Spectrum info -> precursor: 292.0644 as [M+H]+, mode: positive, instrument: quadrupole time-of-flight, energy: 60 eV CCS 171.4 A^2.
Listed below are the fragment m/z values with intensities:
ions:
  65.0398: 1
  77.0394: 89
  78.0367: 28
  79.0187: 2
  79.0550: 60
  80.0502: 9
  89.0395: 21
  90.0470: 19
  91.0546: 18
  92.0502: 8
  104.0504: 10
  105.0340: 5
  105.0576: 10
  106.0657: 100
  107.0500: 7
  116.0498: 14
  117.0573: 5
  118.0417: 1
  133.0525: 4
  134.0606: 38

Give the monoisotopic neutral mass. 291.0565. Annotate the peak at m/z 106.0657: C7H8N+. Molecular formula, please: C14H13NO4S. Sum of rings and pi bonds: 9. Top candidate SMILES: NC(=O)c1cccc(CS(=O)(=O)c2ccc(O)cc2)c1.
